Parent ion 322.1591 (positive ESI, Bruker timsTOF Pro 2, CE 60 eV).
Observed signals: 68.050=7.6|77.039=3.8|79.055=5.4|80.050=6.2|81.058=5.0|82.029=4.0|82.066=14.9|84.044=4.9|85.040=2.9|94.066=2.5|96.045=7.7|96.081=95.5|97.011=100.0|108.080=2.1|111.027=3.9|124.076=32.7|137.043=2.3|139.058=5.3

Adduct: [M+H]+
Give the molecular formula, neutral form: C16H23N3O2S
In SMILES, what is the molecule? CC(CNC(=O)NC1CC(=O)N(C2CC2)C1)Cc1cccs1
Identify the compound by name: 3-(1-cyclopropyl-5-oxopyrrolidin-3-yl)-1-[2-methyl-3-(thiophen-2-yl)propyl]urea
